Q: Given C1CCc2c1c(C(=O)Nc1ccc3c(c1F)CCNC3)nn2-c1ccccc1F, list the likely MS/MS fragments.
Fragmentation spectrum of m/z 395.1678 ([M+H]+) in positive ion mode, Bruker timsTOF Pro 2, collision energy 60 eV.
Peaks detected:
80.049 (2), 95.029 (3, C6H4F+), 122.041 (7, C7H5FN+), 135.049 (62), 148.056 (2, C9H7FN+), 154.066 (3), 160.056 (3), 161.059 (4), 173.052 (8), 174.072 (3), 181.076 (2, C12H9N2+), 185.064 (4), 186.067 (2), 200.075 (2), 201.083 (12, C12H10FN2+), 227.063 (4, C13H8FN2O+), 229.078 (100, C13H10FN2O+)
